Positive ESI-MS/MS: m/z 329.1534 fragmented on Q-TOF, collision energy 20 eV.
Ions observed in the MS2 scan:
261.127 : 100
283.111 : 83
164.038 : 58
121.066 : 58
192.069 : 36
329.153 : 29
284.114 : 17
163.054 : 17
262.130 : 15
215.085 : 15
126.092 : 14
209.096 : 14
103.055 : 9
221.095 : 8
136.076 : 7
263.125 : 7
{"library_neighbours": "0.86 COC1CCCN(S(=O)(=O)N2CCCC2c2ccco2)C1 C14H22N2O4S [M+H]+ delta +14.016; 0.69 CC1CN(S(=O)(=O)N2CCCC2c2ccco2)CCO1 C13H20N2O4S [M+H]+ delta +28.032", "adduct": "[M+H]+", "formula": "C15H24N2O4S", "rdbe": "5", "smiles": "CCOC1CCCN(S(=O)(=O)N2CCCC2c2ccco2)C1", "name": "3-ethoxy-1-{[2-(furan-2-yl)pyrrolidin-1-yl]sulfonyl}piperidine"}
